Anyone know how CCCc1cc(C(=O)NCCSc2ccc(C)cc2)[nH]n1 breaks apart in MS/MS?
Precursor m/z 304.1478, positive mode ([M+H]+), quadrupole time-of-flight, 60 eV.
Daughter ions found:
(77.0394 28) [C6H5+] (79.0550 42) [C6H7+] (80.0377 3) [C4H4N2+] (91.0549 4) [C7H7+] (94.0403 2) [C4H4N3+] (97.0115 3) (107.0484 5) (108.0031 4) [C6H4S+] (108.0324 8) [C5H4N2O+] (123.0268 100) [C7H7S+] (135.0270 3) [C8H7S+] (136.0343 3) [C8H8S+] (136.0873 20) [C7H10N3+] (137.0714 24) [C7H9N2O+]
CCS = 176.3
